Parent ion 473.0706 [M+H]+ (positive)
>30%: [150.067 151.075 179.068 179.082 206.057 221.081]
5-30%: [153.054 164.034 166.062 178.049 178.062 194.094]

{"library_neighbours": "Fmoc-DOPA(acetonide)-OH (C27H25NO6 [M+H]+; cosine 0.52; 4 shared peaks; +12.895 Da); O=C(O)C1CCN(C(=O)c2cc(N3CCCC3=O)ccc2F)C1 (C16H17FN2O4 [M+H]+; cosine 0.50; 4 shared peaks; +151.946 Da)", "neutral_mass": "472.0634", "formula": "C22H21BrN2O5", "fragments": "179.082 C9H11N2O2+, 151.075 C9H11O2+, 150.067 C9H10O2+", "smiles": "COc1cc(OC)c(OC)cc1C=NNC(=O)COc1ccc2ccccc2c1Br", "instrument": "Orbitrap ID-X", "collision_energy": "NCE 60"}
